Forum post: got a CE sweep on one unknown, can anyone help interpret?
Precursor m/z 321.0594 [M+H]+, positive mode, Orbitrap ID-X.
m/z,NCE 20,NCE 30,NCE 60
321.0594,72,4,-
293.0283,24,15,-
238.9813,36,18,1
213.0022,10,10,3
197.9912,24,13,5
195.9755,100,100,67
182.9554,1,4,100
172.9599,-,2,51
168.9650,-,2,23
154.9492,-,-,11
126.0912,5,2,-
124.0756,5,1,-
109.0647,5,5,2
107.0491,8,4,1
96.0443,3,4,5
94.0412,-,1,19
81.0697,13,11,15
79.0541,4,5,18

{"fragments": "293.0283 C13H14BrN2O+, 238.9813 C9H8BrN2O+, 197.9912 C8H9BrN+, 195.9755 C8H7BrN+, 154.9492 C6H4Br+, 94.0412 C6H6O+, 81.0697 C6H9+, 79.0541 C6H7+", "formula": "C15H17BrN2O", "smiles": "CC(=NNC(=O)C1CC12CCC2)c1ccc(Br)cc1"}
